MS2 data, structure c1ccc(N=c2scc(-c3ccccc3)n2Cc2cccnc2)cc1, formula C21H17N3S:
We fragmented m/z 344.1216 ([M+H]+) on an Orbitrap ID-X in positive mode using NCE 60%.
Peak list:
above 30% of base peak: m/z 92.0490, 251.0636
5-30%: m/z 65.0382, 104.0491, 149.0290, 150.0242, 252.0714
below 5%: m/z 91.0538, 93.0569, 134.0181, 135.0259, 195.0914
